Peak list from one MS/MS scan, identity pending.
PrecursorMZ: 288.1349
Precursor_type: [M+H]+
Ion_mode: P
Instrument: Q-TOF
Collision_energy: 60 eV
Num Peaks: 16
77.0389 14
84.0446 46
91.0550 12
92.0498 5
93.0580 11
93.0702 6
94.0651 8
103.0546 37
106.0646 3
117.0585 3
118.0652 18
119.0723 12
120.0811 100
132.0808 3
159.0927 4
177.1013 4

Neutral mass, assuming [M+H]+: 288.1349 - 1.0073 = 287.1276 Da.
28 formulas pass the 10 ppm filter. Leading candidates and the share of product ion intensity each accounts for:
C15H17N3O3 +2.2 ppm, 99%
C13H22NO4P -3.6 ppm, 100%
C9H18N7O2P +5.8 ppm, 100%
C13H14FN7 -6.4 ppm, 100%
C8H14FN9O2 +7.6 ppm, 100%
Candidates C15H17N3O3 and C13H14FN7 share identical fragment coverage; final call C15H17N3O3 (+2.2 ppm, RDBE 9).
What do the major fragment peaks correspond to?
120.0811 C8H10N+, loss of C7H8N2O3
118.0652 C8H8N+, loss of C7H10N2O3
103.0546 C8H7+, loss of C7H11N3O3
93.0580 C6H7N+, loss of C9H11N2O3
91.0550 C7H7+, loss of C8H11N3O3; benzyl/tropylium
84.0446 C4H6NO+, loss of C11H12N2O2
77.0389 C6H5+, loss of C9H13N3O3; phenyl
Best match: CN1CCc2ccc(NC(=O)C3CCC(=O)N3)cc2C1=O [C15H17N3O3]
